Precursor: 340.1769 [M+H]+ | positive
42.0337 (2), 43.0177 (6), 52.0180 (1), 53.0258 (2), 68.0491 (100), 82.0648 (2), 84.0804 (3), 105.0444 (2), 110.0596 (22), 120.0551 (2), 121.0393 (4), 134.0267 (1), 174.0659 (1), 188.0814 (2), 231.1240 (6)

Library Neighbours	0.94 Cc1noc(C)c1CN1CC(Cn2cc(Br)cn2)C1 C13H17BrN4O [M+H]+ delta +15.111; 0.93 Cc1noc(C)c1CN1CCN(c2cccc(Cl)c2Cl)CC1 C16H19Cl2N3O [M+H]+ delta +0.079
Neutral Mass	339.1695
Candidate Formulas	C18H21N5O2 (+0.3 ppm), C14H26FNO7 (+0.9 ppm), C17H25NO6 (+4.2 ppm); 17 CHNOPSFCl formulas within 5 ppm
Formula	C18H21N5O2
Diagnostic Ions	84.0804 = tetrahydropyridinium (piperidine type)
Groups	tertiary amine; pyridine; piperidine
Smiles	c1(C)onc(C)c1CN1CCCC(c2nc(-c3ccncc3)no2)C1
Instrument	Orbitrap ID-X
Collision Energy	60% (normalized)
